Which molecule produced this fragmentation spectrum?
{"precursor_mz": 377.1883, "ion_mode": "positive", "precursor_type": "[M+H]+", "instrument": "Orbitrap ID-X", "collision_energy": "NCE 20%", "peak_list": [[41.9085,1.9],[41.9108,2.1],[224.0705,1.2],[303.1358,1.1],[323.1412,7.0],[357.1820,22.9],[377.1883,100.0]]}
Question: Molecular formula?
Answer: C21H21FN6
Question: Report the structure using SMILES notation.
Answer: C(C1CC1)n1cnc2c(C)c(F)c(Nc3ccc(-c4cn(C)cn4)cn3)cc21
